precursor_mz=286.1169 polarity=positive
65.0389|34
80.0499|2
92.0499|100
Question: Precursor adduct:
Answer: [M+H]+
Question: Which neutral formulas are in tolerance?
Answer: C15H18ClF2N (+0.1 ppm), C13H14F3N3O (+2.5 ppm), C11H19N5S2 (+5.0 ppm); 29 CHNOPSFCl formulas within 10 ppm
Question: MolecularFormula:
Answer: C13H14F3N3O
Question: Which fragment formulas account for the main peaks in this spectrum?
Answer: 92.0499 C6H6N+
Question: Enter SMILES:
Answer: OCCCc1cn(Cc2ccccn2)nc1C(F)(F)F
Question: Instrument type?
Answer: Bruker timsTOF Pro 2
Question: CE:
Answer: 60 eV
Question: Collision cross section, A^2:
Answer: 159.5
